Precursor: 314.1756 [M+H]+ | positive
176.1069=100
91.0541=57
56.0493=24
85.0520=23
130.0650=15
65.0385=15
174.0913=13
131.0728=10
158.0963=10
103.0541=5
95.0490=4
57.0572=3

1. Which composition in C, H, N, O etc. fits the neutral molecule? C19H23NO3
2. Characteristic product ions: 91.0541 = benzyl/tropylium
3. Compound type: Benzenoids / Phenol ethers
4. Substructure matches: secondary amine; benzene ring; morpholine
5. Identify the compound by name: Reboxetine
6. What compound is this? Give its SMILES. CCOc1ccccc1OC(c1ccccc1)C1CNCCO1
7. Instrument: Orbitrap ID-X, MSn scans merged into one pseudo-MS2
8. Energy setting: stepped or merged NCE 15/20/40/60
